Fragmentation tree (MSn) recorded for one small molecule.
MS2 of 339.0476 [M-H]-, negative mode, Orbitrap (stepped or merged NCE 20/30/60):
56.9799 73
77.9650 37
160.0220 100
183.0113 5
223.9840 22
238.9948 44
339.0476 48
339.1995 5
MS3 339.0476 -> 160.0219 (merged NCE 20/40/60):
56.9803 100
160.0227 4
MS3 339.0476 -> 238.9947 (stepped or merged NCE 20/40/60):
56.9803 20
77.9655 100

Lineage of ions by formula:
C14H15N2O4S2- -(C5H9NO4S)-> C9H6NS-
C14H15N2O4S2- -(C5H8O2)-> C9H7N2O2S2-
{"formula": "C14H16N2O4S2", "smiles": "c1ccccc1-c1ncc(S(=O)(=O)NC(C(=O)O)C(C)C)s1"}
